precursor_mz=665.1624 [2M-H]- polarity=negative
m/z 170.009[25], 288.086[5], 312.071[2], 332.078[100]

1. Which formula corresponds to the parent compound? C14H17F2NO4S
2. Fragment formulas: 170.009 C4H6F2NO2S-
3. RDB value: 6
4. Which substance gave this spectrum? 3-{[(3R,4S)-3,4-difluoropyrrolidin-1-yl]sulfonyl}-4-(propan-2-yl)benzoic acid
5. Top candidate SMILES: O=S(=O)(c1cc(C(=O)O)ccc1C(C)C)N1CC(F)C(F)C1
6. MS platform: Bruker timsTOF Pro 2
7. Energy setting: 40 eV
8. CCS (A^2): 242.3
